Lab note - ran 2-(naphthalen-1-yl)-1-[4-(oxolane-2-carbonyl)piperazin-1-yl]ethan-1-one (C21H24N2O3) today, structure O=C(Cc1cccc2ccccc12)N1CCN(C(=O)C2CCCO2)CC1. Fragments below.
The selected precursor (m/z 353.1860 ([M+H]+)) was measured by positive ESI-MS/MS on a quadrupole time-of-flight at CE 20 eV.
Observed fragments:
peak_mz Relative
87.092 0.03
141.071 0.06
185.129 1.00
255.150 0.18
353.186 0.79
Collision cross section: 182.2
